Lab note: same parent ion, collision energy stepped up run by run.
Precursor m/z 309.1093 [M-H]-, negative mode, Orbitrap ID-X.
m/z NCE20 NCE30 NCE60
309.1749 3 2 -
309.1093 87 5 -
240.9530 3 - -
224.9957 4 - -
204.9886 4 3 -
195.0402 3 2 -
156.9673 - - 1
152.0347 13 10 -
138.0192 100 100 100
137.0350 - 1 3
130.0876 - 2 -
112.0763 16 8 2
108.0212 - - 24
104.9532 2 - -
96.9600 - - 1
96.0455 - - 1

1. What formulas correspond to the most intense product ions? 152.0347 C7H6NO3-; 138.0192 C6H4NO3-; 112.0763 C6H10NO-; 108.0212 C6H4O2-
2. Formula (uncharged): C14H18N2O6
3. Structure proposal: C(C)(C)(CCC(=O)O)NC(=O)COc1ccc([N+](=O)[O-])cc1
